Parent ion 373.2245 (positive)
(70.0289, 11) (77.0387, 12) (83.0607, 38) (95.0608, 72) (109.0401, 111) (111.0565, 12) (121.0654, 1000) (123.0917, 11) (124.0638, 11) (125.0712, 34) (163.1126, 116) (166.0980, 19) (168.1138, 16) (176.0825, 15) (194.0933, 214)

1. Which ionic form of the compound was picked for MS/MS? [M+H]+
2. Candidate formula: C20H28N4O3
3. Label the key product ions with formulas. 194.0933 C9H12N3O2+, 163.1126 C11H15O+, 121.0654 C8H9O+, 109.0401 C5H5N2O+, 95.0608 C5H7N2+
4. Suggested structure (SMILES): CCCOc1ccc(CNC(=O)N2CCOC(c3cnn(C)c3)C2)c(C)c1
5. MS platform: Bruker timsTOF Pro 2
6. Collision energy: 40 eV
7. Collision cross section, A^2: 183.3
